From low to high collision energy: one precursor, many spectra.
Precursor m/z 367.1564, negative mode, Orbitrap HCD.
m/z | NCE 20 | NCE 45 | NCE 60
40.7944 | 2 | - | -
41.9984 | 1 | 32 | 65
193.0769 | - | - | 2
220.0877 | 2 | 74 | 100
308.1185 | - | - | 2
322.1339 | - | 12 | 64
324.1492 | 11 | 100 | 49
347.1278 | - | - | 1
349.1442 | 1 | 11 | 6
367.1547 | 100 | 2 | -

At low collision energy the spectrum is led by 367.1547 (C23H19N4O-); at high energy, 220.0877 (C14H10N3-) takes over.
Adduct	[M-H]-
Fragments	349.1442 C23H17N4-; 324.1492 C22H18N3-; 322.1339 C22H16N3-; 220.0877 C14H10N3-; 41.9984 CNO-
Formula	C23H20N4O
Class	Organoheterocyclic compounds > Quinolines and derivatives > Quinoline carboxamides
Smiles	Cc1ccc(Nc2c(C(N)=O)cnc3cc(-c4ccncc4)ccc23)cc1C
Name	cFMS Receptor Inhibitor II
